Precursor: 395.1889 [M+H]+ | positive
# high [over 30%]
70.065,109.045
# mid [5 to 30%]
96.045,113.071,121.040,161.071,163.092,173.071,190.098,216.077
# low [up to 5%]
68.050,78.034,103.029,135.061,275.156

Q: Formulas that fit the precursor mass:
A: C22H23FN4O2 (+2.8 ppm), C19H33ClFO3P (-6.0 ppm), C18H26N4O6 (-9.2 ppm), C16H27F5O5 (+9.5 ppm), C18H19FN10 (+9.7 ppm); 96 CHNOPSFCl formulas within 10 ppm
Q: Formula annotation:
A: C22H23FN4O2
Q: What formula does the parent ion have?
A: C22H24FN4O2+
Q: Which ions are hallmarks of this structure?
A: 109.045 = fluorobenzyl; 70.065 = pyrrolinium (proline/pyrrolidine immonium)
Q: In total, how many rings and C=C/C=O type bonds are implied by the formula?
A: 13
Q: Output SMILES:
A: N#Cc1ccc(OC2CCN(C(=O)NCC3(c4ccccc4F)CCC3)C2)nc1
Q: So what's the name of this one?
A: 3-[(5-cyanopyridin-2-yl)oxy]-N-{[1-(2-fluorophenyl)cyclobutyl]methyl}pyrrolidine-1-carboxamide
Q: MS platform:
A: Bruker timsTOF Pro 2
Q: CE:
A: 40 eV
Q: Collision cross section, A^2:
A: 194.8
